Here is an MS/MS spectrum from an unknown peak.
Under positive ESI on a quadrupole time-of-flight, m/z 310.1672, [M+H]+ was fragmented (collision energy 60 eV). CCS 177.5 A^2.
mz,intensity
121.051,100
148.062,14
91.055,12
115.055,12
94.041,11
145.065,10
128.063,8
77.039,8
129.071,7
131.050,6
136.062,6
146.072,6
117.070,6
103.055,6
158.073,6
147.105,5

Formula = C17H19N5O
Name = 2-(3-methoxyphenyl)-4-methyl-1-{[1,2,4]triazolo[4,3-b]pyridazin-6-yl}pyrrolidine
Smiles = n12cnnc1ccc(N1CC(C)CC1c1cccc(OC)c1)n2
